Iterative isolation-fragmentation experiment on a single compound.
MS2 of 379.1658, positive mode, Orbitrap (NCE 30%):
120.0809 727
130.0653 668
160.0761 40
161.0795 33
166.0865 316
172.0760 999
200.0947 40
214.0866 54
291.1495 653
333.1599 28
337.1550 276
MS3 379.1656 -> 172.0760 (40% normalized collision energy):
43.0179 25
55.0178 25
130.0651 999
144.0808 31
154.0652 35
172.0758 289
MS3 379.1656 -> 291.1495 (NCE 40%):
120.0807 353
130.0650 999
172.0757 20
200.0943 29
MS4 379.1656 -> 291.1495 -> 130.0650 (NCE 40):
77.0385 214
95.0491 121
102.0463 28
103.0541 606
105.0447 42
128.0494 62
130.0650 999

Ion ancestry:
C22H23N2O4+ -(C11H13NO3)-> C11H10NO+
C22H23N2O4+ -(C3H4O3)-> C19H19N2O+ -(C10H11NO)-> C9H8N+
Q: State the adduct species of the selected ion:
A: [M+H]+
Q: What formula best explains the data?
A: C22H22N2O4
Q: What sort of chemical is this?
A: Organic acids and derivatives > Carboxylic acids and derivatives > Amino acids, peptides, and analogues
Q: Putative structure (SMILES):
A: CC(=O)c1cn(CCC(=O)NC(Cc2ccccc2)C(=O)O)c2ccccc12
Q: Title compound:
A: EiM08-13451
